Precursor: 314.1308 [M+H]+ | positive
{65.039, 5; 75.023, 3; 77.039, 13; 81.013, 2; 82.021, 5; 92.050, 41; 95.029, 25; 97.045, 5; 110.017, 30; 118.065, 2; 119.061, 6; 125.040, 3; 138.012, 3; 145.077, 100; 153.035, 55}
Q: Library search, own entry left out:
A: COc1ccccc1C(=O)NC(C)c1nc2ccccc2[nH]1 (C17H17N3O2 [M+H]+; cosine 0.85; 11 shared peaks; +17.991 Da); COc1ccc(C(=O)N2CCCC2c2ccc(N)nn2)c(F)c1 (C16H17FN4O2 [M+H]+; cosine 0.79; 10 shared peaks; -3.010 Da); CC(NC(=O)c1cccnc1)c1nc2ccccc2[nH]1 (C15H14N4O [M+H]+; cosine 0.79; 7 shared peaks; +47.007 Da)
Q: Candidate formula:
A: C17H16FN3O2
Q: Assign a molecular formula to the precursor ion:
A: C17H17FN3O2+
Q: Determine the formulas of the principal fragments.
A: 153.035 C8H6FO2+, 125.040 C7H6FO+, 119.061 C7H7N2+, 97.045 C6H6F+, 95.029 C6H4F+, 82.021 C5H3F+, 77.039 C6H5+, 75.023 C6H3+
Q: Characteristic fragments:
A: 77.039 = phenyl
Q: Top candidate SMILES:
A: c1cccc2nc(CCNC(=O)c3ccc(OC)cc3F)[nH]c12
Q: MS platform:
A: Bruker timsTOF Pro 2
Q: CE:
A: 60 eV
Q: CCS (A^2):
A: 174.0
